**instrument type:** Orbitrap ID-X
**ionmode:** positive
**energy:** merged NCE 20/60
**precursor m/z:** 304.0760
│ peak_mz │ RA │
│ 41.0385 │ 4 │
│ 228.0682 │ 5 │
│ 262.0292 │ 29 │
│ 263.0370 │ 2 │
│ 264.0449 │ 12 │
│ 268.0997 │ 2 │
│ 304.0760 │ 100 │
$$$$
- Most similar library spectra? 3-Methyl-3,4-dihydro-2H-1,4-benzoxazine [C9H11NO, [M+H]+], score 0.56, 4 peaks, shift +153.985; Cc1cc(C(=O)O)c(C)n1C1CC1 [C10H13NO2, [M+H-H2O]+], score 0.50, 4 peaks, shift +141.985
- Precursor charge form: [M+H]+
- Molecular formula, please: C14H11ClFN5
- Major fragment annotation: 264.0449 C11H8ClFN5+, 262.0292 C11H6ClFN5+, 228.0682 C11H7FN5+
- In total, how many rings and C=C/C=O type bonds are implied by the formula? 11
- Best-matching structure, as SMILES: Fc1ccc(Nc2ncnc3c2ncn3C2CC2)cc1Cl
